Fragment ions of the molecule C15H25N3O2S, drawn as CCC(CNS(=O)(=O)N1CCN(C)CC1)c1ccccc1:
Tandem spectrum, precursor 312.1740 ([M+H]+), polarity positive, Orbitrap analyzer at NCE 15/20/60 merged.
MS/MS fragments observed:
56.0492 217 C3H6N+
58.0649 117 C3H8N+
70.0648 88 C4H8N+
97.0757 86 C5H9N2+
99.0914 205 C5H11N2+
101.1071 999 C5H13N2+
163.0535 436 C5H11N2O2S+
312.1744 38 C15H26N3O2S+
